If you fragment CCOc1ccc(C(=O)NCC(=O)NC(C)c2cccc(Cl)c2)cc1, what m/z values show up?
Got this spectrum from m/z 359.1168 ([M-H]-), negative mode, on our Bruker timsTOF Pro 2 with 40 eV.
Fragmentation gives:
92.026 37
93.034 14 C6H5O-
120.022 89
121.066 18 C8H9O-
148.040 100 C8H6NO2-
149.048 67
164.072 15 C9H10NO2-
173.035 3 C9H5N2O2-
175.027 51
176.072 5 C10H10NO2-
178.085 4
191.044 7 C9H7N2O3-
204.063 4
221.092 3 C11H13N2O3-
237.045 3
359.115 3 C19H20ClN2O3-
